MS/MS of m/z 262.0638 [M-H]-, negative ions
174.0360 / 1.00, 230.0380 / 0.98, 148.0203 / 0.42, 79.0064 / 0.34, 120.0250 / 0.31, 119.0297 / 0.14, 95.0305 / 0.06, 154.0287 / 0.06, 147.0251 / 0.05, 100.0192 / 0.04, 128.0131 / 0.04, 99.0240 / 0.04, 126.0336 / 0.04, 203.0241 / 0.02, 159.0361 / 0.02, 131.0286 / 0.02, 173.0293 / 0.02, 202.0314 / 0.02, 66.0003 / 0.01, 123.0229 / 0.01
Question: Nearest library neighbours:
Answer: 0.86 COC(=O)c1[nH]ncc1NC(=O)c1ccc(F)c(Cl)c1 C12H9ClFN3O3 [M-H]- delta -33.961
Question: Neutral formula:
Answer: C12H10FN3O3
Question: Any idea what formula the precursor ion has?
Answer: C12H9FN3O3-
Question: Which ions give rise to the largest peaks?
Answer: 230.0380 C11H5FN3O2-, 120.0250 C7H3FN-, 79.0064 C4HNO-
Question: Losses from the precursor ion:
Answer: CH4O (methanol) to 230.0380
Question: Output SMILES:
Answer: COC(=O)c1n[nH]cc1NC(=O)c1cccc(F)c1
Question: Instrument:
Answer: Bruker timsTOF Pro 2
Question: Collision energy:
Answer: 40 eV
Question: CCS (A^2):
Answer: 158.8
